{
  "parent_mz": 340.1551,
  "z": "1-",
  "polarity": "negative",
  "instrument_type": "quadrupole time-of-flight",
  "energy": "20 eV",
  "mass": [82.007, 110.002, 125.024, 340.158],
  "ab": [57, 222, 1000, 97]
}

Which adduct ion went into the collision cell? [M-H]-
exact_mass_neutral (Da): 341.1627
For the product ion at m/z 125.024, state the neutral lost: C14H17NO
So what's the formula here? C20H23NO4
Double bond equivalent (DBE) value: 10
2D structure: COc1coc(C(=O)NCC2(c3ccc(C)c(C)c3)CCC2)cc1=O
